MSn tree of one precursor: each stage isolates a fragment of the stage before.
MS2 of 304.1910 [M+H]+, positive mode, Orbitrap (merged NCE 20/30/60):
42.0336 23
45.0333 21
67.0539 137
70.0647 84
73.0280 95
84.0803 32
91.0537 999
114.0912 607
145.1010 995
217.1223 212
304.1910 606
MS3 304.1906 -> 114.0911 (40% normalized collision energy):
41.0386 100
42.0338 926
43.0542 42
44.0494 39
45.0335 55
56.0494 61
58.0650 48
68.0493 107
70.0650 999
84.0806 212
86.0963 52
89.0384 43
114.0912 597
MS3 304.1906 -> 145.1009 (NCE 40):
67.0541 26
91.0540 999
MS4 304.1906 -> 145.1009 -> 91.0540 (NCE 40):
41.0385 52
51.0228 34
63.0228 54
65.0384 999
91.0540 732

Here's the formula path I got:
C18H26NO3+ -(C12H14O2)-> C6H12NO+
C18H26NO3+ -(C7H13NO3)-> C11H13+ -(C4H6)-> C7H7+
{"formula": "C18H25NO3", "smiles": "O=C(OCCN1CCOCC1)C1(c2ccccc2)CCCC1"}
